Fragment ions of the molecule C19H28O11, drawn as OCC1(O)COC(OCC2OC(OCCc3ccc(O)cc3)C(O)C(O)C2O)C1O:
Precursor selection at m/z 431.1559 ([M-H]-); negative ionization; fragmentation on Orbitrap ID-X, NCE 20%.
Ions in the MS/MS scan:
431.154(100%) "C19H27O11-"
149.045(30%) "C5H9O5-"
89.024(20%) "C3H5O3-"
101.024(11%) "C4H5O3-"
299.111(10%) "C14H19O7-"
131.034(8%) "C5H7O4-"
71.013(6%) "C3H3O2-"
59.013(5%) "C2H3O2-"
191.055(5%) "C7H11O6-"
113.024(4%) "C5H5O3-"
119.035(3%) "C4H7O4-"
